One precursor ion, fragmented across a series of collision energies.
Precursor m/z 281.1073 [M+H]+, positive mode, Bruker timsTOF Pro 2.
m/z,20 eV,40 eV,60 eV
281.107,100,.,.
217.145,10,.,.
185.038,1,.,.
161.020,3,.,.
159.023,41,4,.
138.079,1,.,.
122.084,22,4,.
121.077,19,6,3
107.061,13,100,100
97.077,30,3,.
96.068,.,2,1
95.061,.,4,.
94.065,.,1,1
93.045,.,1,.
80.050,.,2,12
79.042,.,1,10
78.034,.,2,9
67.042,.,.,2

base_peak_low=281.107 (C12H17N4O2S+); base_peak_high=107.061 (C6H7N2+)
FRAGMENTS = 159.023 C5H7N2O2S+, 122.084 C7H10N2+, 121.077 C7H9N2+, 107.061 C6H7N2+, 97.077 C5H9N2+, 80.050 C5H6N+
FORMULA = C12H16N4O2S
SMILES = CCN(c1cccnc1)S(=O)(=O)c1cn(C)c(C)n1
